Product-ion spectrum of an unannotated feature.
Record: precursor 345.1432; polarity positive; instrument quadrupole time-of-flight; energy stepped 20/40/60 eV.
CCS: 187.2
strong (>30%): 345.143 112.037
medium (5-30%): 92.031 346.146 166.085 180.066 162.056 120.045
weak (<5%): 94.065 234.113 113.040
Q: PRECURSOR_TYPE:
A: [M+H]+
Q: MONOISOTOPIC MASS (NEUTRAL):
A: 344.1348
Q: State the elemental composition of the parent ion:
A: C16H20F3N2O3+
Q: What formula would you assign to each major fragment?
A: 166.085 C7H11F3N+, 112.037 C3H5F3N+, 92.031 C3H4F2N+
Q: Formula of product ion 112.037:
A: C3H5F3N+
Q: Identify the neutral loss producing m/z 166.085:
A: C9H9NO3
Q: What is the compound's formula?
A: C16H19F3N2O3
Q: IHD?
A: 7
Q: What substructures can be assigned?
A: ester, amide, tertiary amine, benzene ring, piperidine, trifluoromethyl
Q: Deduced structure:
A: CC(=O)Nc1ccc(C(=O)OC2CCN(CC(F)(F)F)CC2)cc1
